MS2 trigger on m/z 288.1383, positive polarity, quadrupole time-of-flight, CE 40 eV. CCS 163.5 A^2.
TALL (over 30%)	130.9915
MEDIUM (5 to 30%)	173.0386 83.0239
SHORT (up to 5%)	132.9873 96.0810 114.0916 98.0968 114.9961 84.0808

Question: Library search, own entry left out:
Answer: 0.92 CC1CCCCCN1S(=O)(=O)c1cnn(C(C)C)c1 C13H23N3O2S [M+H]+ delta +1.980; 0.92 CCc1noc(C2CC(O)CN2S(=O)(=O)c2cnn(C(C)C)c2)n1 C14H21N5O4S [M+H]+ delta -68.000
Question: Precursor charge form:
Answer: [M+H]+
Question: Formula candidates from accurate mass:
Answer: C9H22FN3O4S (-1.7 ppm), C12H21N3O3S (+2.3 ppm), C10H23FNO5P (+4.3 ppm); 25 CHNOPSFCl formulas within 10 ppm
Question: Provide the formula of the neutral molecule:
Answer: C12H21N3O3S
Question: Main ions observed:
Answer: 173.0386 C6H9N2O2S+, 130.9915 C3H3N2O2S+, 114.0916 C6H12NO+, 96.0810 C6H10N+
Question: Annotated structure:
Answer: CC1CN(S(=O)(=O)c2cnn(C(C)C)c2)CC1CO
